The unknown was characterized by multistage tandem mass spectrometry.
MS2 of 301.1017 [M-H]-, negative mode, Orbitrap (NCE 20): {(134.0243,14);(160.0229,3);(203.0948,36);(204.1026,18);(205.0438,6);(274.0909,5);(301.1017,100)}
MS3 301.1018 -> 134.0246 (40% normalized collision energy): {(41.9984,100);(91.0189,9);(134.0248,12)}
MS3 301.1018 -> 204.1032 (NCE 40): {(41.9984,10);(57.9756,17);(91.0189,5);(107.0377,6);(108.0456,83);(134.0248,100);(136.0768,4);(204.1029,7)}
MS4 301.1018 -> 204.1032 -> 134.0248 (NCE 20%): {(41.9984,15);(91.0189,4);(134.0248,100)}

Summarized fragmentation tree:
C16H17N2O2S- -(C9H13NS)-> C7H4NO2-
C16H17N2O2S- -(C4H3NS)-> C12H14NO2- -(C5H10)-> C7H4NO2-
formula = C16H18N2O2S
smiles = O=C(Nc1cccc(OCc2cscn2)c1)C1CCCC1
